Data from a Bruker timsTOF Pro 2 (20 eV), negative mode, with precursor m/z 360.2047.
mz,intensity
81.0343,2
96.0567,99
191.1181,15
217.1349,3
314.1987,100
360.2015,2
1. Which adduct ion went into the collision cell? [M+HCOO]-
2. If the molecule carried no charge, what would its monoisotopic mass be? 315.2059
3. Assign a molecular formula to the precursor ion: C18H26N5O3-
4. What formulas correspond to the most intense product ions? 314.1987 C17H24N5O-; 191.1181 C11H15N2O-; 96.0567 C4H6N3-
5. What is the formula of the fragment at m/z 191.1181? C11H15N2O-
6. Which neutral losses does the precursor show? CH2O2 (formic acid from the adduct) to 314.1987
7. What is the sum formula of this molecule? C17H25N5O
8. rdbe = 8
9. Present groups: urea, benzene ring
10. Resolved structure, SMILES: CCc1nncn1CCNC(=O)NCc1c(C)cc(C)cc1C
11. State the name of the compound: 3-[2-(3-ethyl-4H-1,2,4-triazol-4-yl)ethyl]-1-[(2,4,6-trimethylphenyl)methyl]urea
